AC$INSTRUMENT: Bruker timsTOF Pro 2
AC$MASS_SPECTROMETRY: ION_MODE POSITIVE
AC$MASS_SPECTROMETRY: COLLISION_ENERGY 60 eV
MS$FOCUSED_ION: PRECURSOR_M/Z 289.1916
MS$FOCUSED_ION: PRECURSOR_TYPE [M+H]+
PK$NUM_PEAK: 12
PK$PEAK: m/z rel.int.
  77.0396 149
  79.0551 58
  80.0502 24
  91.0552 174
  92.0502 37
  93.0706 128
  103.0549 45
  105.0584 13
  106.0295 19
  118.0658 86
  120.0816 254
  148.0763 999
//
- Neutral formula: C17H24N2O2
- Connectivity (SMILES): O=C(NCC12CCCC1OCC2)c1cc2c([nH]1)CCCC2
